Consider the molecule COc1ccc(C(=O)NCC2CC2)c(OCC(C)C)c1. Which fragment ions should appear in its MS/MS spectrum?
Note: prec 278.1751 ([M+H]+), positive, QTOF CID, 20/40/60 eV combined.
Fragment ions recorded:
95.0499 84 C6H7O+
108.0213 41
151.0398 999 C8H7O3+
168.0664 53 C8H10NO3+
207.1024 116 C12H15O3+
222.1131 446 C12H16NO3+
278.1761 178 C16H24NO3+
Ion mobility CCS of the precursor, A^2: 169.1
